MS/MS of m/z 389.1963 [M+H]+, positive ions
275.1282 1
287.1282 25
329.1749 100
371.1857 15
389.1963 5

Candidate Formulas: C22H28O6 (+1.1 ppm), C23H24N4O2 (-2.3 ppm), C16H29F4N2O2P (-3.2 ppm), C10H23F3N10O3 (-4.2 ppm); 45 CHNOPSFCl formulas within 5 ppm
Formula: C22H28O6
Fragments: 371.1857 C22H27O5+; 329.1749 C20H25O4+; 287.1282 C17H19O4+
Groups: carboxylic acid, ketone, phenol, benzene ring
Smiles: CCCC(CC(=O)O)c1c2c(c(O)c3c1OC(C)C(C)C3=O)C=CC(C)(C)O2
Name: Isoapetalic acid
Instrument: Orbitrap ID-X
Collision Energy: NCE 30
